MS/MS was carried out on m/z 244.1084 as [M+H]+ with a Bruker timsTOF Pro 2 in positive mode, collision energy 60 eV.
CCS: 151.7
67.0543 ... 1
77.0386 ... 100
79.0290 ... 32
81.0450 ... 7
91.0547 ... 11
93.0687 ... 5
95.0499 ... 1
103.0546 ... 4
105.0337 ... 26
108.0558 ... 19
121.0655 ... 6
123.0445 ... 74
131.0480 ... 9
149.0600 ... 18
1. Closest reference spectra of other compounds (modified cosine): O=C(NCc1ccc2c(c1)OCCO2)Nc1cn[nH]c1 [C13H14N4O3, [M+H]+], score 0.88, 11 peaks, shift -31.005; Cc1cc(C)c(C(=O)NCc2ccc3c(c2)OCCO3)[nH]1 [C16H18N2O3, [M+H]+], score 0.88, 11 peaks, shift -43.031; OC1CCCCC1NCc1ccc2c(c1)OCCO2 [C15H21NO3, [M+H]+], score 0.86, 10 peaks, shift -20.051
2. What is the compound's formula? C13H13N3O2
3. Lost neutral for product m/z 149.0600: C4H5N3
4. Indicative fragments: 91.0547 = benzyl/tropylium, 77.0386 = phenyl
5. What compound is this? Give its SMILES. c1cnc(NCc2ccc3c(c2)OCCO3)nc1
